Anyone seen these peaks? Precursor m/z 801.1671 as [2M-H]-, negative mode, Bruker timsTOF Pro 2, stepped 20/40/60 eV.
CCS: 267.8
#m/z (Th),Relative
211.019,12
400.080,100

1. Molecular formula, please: C19H19N3O3S2
2. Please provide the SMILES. Cc1nc(Cc2ccccc2)sc1C(=O)Nc1cccc(NS(C)(=O)=O)c1
3. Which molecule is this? 2-benzyl-N-(3-methanesulfonamidophenyl)-4-methyl-1,3-thiazole-5-carboxamide
